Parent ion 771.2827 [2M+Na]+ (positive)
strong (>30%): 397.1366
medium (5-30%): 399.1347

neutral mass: 374.1464
formula: C20H23FN2O2S
instrument: Bruker timsTOF Pro 2
collision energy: 60 eV
ccs: 277.1
